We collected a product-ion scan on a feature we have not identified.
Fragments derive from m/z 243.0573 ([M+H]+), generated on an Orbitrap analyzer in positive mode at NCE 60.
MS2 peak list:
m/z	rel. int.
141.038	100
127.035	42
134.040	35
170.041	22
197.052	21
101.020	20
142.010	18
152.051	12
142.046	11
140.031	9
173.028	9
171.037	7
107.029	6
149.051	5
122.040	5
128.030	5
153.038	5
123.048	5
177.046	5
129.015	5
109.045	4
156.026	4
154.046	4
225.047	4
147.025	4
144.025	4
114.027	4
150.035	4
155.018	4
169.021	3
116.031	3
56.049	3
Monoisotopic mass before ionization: 242.0503
Calculated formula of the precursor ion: C10H9F2N2O3+
Fragment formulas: 197.052 C9H7F2N2O+, 170.041 C8H6F2NO+, 142.010 C6H2F2NO+, 141.038 C7H5F2N+, 134.040 C8H5FN+
Deduce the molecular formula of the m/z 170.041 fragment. C8H6F2NO+
Which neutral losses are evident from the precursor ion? CH2O2 (formic acid (or H2O + CO)) to 197.052
Empirical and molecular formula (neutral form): C10H8F2N2O3
Degree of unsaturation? 7
Groups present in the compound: carboxylic acid, urea, benzene ring, aryl fluoride
Can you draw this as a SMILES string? O=C(O)c1cc(N2CCNC2=O)c(F)cc1F
